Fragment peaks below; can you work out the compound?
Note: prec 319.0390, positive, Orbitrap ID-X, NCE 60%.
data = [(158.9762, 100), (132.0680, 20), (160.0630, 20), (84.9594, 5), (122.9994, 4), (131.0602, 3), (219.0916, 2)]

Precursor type [M+H]+; M(neutral) = 319.0390 - 1.0073 = 318.0317 Da.
47 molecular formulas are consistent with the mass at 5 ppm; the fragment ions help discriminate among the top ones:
C6H10Cl2F2N8O -1.7 ppm, 96%
C15H12ClN2O2P -2.4 ppm, 97%
C16H12Cl2N2O -3.0 ppm, 97%
Tie-break: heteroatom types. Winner C16H12Cl2N2O (-3.0 ppm, RDBE 11); runner-up C15H12ClN2O2P needs more element kinds.
Fragments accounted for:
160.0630 C9H8N2O+, loss of C7H5Cl2
158.9762 C7H5Cl2+, loss of C9H8N2O
132.0680 C8H8N2+, loss of C8H5Cl2O
131.0602 C8H7N2+, loss of C8H6Cl2O
122.9994 C7H4Cl+, loss of C9H9ClN2O
Bond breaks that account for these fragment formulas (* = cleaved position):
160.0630 *n1c(=O)c(C)nc2ccccc21
158.9762 *Cc1c(Cl)cccc1Cl
Output: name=1-(2,6-dichlorobenzyl)-3-methyl-2(1H)-quinoxalinone; formula=C16H12Cl2N2O; smiles=O=c1c(C)nc2ccccc2n1Cc1c(Cl)cccc1Cl
